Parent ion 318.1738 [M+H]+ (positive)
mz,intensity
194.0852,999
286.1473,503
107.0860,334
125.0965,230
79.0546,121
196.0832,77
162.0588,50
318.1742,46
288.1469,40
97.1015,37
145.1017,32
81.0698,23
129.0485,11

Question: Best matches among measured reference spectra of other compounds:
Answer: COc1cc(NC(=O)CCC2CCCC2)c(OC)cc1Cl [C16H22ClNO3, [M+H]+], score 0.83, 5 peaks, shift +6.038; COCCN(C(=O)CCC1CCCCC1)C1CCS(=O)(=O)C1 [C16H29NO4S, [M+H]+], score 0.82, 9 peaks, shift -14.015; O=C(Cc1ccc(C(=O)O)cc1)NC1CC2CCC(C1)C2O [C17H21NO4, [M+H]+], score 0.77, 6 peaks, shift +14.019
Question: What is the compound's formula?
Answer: C15H27NO4S
Question: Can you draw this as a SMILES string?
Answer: COCCN(C(=O)CCC1CCCC1)C1CCS(=O)(=O)C1
Question: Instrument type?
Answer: Bruker timsTOF Pro 2
Question: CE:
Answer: 20 eV
Question: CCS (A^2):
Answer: 178.5
